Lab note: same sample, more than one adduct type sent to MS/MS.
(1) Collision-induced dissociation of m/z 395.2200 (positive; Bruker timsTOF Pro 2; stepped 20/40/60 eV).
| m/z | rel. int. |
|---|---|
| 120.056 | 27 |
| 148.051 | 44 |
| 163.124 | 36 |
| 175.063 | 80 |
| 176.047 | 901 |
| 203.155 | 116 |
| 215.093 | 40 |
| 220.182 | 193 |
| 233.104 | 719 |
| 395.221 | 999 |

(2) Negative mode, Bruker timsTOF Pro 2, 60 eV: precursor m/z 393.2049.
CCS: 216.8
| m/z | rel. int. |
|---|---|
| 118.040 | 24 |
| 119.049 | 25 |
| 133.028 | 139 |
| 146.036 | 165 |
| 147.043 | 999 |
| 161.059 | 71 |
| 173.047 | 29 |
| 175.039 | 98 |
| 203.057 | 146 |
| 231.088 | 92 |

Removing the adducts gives 394.2127 from 395.2200 as [M+H]+, 394.2122 from 393.2049 as [M-H]-.
Formula	C21H26N6O2
Fragments	from the [M-H]- precursor, 231.088 C11H11N4O2-; 203.057 C9H7N4O2-; 146.036 C7H4N3O-
Smiles	CC(CNC(=O)c1cnc2c(cnn2C)c1O)N1CCN(c2ccccc2)CC1
